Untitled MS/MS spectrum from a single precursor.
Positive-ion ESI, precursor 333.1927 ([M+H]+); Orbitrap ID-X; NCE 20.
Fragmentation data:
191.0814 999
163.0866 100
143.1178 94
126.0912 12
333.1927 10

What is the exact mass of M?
332.1848
Elemental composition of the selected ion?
C17H25N4O3+
Main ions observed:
191.0814 C10H11N2O2+, 163.0866 C9H11N2O+, 143.1178 C7H15N2O+
Looking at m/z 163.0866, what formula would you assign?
C9H11N2O+
Precursor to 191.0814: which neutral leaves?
C7H14N2O
Based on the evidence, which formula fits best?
C17H24N4O3
Unsaturation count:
8
What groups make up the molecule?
amide; lactam
Proposed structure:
CC(C(=O)NCCCN1CCCC1=O)n1nc2c(cc1=O)CCC2
